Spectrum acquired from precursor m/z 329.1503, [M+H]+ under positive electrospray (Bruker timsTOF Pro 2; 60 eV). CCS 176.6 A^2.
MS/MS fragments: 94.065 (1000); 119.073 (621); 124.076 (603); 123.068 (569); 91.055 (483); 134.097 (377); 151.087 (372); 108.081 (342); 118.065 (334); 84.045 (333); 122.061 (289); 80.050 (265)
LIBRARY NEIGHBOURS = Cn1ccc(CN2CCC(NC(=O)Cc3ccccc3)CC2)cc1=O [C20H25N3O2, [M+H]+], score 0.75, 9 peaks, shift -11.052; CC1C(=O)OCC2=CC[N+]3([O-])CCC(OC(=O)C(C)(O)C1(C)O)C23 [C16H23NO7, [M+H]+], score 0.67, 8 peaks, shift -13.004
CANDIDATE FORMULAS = C18H20N2O4 (+2.2 ppm), C17H25ClO4 (-3.4 ppm), C10H24N4O6S (+4.2 ppm), C15H24N2O4S (-8.1 ppm); 50 CHNOPSFCl formulas within 10 ppm
FORMULA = C18H20N2O4
FRAGMENTS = 124.076 C7H10NO+; 119.073 C8H9N+; 94.065 C6H8N+
SMILES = Cc1nc(C2CC2)oc1C(=O)N(C)C(Cc1ccccc1)C(=O)O
